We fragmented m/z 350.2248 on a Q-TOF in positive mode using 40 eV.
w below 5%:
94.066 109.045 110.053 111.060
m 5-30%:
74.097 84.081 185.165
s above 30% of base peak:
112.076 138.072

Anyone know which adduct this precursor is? [M+H]+
Candidate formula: C19H28FN3O2
2D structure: Cc1cc(NCC(=O)N2CCC(C(=O)N(C)C(C)C)CC2)ccc1F
Substance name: 1-{2-[(4-fluoro-3-methylphenyl)amino]acetyl}-N-methyl-N-(propan-2-yl)piperidine-4-carboxamide
